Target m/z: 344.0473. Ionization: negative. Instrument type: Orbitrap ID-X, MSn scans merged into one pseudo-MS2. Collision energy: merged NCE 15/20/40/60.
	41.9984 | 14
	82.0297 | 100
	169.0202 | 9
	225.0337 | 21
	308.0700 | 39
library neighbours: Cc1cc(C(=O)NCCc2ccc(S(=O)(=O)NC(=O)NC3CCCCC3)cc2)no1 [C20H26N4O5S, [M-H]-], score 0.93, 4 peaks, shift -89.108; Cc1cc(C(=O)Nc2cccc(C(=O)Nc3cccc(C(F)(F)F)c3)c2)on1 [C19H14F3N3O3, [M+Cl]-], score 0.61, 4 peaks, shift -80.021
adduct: [M+Cl]-
formula: C13H15N3O4S
fragments: 308.0700 C13H14N3O4S-, 225.0337 C9H9N2O3S-, 82.0297 C4H4NO-, 41.9984 CNO-
neutral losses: ClH (hydrogen chloride) to 308.0700
groups: amide, sulfonamide, benzene ring
smiles: c1(CCNC(=O)c2cc(C)on2)ccc(S(N)(=O)=O)cc1
